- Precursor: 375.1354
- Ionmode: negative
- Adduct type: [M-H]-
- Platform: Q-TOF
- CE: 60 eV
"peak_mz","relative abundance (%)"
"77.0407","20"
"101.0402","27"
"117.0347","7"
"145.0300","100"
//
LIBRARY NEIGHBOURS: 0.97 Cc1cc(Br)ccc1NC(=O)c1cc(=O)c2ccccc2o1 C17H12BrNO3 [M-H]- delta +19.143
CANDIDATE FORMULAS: C22H20N2O4 (+1.0 ppm), C13H30FN2O3PS2 (+1.9 ppm), C18H24F3O3P (+3.1 ppm), C13H28O10S (+6.3 ppm); 114 CHNOPSFCl formulas within 10 ppm
FORMULA: C22H20N2O4
RDBE: 14
SMILES: CC(NC(=O)c1cc(=O)c2ccccc2o1)c1ccc(N2CCCC2=O)cc1
